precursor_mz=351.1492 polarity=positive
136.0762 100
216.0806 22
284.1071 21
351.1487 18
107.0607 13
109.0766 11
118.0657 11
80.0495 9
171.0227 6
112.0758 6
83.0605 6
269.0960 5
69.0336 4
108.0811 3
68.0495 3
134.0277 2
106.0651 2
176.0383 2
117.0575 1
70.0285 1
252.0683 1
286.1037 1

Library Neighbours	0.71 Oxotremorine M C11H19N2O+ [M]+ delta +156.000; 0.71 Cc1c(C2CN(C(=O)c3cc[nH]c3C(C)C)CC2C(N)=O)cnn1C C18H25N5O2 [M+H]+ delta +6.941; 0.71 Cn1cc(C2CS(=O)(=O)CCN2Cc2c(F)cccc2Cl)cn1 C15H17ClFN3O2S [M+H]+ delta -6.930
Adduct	[M+H]+
Neutral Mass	350.1413
Formula	C16H22N4O3S
Fragments	284.1071 C12H18N3O3S+; 136.0762 C8H10NO+; 118.0657 C8H8N+; 109.0766 C6H9N2+; 107.0607 C6H7N2+
Smiles	Cn1cc(C2CS(=O)(=O)CCN2C(=O)CCCn2cccc2)cn1
Instrument	Bruker timsTOF Pro 2
Collision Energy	stepped 20/40/60 eV
Ccs	178.2
